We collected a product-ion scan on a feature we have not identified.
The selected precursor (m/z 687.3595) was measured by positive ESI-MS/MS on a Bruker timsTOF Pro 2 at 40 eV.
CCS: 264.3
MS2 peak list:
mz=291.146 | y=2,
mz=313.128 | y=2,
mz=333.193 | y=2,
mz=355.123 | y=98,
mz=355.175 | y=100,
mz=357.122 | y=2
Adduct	[2M+Na]+
Formula	C17H24N4O3
Smiles	CC(C)Oc1ccc(C(=O)N2CCCC(N3CCNC3=O)C2)cn1
